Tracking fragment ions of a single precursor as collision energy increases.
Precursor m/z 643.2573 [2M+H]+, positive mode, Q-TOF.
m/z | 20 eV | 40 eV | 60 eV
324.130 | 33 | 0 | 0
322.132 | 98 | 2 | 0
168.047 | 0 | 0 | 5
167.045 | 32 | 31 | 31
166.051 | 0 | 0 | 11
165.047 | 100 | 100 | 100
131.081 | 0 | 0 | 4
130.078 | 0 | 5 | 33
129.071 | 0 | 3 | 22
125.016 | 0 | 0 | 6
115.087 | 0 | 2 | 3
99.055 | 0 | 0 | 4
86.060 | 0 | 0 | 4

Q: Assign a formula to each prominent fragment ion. 322.132 C16H21ClN3O2+, 165.047 C10H10Cl+, 130.078 C10H10+, 129.071 C10H9+. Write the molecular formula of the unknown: C16H20ClN3O2. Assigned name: N-[(4-chlorophenyl)(cyclopropyl)methyl]-5-oxo-1,4-diazepane-1-carboxamide. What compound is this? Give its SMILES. O=C1CCN(C(=O)NC(c2ccc(Cl)cc2)C2CC2)CCN1.
